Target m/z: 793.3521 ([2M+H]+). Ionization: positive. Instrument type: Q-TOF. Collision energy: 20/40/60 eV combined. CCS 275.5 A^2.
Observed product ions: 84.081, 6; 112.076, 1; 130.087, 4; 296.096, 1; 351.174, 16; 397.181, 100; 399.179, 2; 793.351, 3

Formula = C19H28N2O5S
Groups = carboxylic acid; amide; sulfonamide; benzene ring; pyrrolidine
Smiles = O=C(O)C1(C)CCN(C(=O)CCc2ccc(S(=O)(=O)N(CC)CC)cc2)C1
